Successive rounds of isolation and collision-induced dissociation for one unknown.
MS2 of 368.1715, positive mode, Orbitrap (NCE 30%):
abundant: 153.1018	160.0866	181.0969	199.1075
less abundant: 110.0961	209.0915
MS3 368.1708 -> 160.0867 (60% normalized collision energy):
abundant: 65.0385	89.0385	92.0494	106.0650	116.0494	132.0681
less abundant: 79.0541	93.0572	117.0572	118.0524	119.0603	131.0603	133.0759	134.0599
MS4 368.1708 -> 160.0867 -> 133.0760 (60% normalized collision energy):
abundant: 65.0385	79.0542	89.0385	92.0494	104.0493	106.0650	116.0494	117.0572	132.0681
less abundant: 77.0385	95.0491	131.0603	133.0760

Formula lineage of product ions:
C19H22N5O3+ -(C10H12N2O3)-> C9H10N3+ -(CHN)-> C8H9N2+
Anyone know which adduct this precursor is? [M+H]+. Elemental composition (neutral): C19H21N5O3. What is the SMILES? O=C(CN1C(=O)NC2(CCCCC2)C1=O)Nc1cccc(-c2cn[nH]c2)c1.
